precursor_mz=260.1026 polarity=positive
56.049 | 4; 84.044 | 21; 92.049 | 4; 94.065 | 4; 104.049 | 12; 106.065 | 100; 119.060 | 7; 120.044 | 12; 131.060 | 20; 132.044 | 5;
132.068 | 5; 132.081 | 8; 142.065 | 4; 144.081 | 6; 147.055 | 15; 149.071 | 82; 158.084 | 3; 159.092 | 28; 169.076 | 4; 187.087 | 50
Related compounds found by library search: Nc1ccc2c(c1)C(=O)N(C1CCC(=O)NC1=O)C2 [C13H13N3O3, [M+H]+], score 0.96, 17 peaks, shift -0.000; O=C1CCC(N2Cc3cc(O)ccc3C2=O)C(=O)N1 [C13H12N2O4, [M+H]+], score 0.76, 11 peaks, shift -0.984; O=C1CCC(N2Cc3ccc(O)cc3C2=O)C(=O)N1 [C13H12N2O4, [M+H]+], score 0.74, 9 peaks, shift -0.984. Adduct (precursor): [M+H]+. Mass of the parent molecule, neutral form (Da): 259.0957. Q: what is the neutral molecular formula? C13H13N3O3. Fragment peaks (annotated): 187.087 C11H11N2O+; 159.092 C10H11N2+; 149.071 C8H9N2O+; 106.065 C7H8N+; 84.044 C4H6NO+. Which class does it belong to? Isoindolines. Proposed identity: Lenalidomide. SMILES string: O=C1CCC(N2Cc3c(N)cccc3C2=O)C(=O)N1. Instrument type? Orbitrap ID-X. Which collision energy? NCE 60.
